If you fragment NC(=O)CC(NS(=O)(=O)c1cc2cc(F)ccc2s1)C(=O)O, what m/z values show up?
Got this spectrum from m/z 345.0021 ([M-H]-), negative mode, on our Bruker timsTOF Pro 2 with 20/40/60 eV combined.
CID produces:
large, above 30% of base peak | 229.975 [C8H5FNO2S2-] 151.003 [C8H4FS-]
medium, 5-30% | 345.002 [C12H10FN2O5S2-] 326.991 [C12H8FN2O4S2-] 301.011 [C11H10FN2O3S2-] 214.964 [C8H4FO2S2-] 114.019 [C4H4NO3-] 77.965 [NO2S-]
CCS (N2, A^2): 182.1
